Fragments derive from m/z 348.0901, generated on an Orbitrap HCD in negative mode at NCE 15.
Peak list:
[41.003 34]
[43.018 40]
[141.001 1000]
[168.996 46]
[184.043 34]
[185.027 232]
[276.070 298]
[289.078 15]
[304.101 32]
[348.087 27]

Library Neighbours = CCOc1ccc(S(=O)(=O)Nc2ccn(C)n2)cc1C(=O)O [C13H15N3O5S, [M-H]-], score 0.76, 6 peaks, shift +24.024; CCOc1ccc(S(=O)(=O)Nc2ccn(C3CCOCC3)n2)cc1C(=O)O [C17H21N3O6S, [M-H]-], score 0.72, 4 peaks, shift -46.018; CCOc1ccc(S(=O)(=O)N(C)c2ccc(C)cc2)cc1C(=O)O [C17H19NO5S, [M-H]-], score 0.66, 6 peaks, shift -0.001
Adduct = [M-H]-
Formula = C17H19NO5S
Neutral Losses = CO2 (carbon dioxide) to 304.101
Smiles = CCOc1ccc(S(=O)(=O)N(C)Cc2ccccc2)cc1C(=O)O
